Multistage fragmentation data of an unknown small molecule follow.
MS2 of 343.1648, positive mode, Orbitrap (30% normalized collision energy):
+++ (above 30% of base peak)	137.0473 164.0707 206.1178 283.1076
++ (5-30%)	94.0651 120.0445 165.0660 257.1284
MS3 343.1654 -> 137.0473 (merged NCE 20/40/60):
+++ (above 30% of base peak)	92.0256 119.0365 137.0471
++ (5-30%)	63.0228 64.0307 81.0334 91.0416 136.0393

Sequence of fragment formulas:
C19H23N2O4+ -(C12H16NO2)-> C7H7NO2+
{"adduct": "[M+H]+", "formula": "C19H22N2O4", "smiles": "CCOc1cc(C=NNc2ccccc2C(=O)O)ccc1OC(C)C", "name": "2-((2E)-2-((3-ethoxy-4-propan-2-yloxyphenyl)methylidene)hydrazinyl)benzoic acid"}
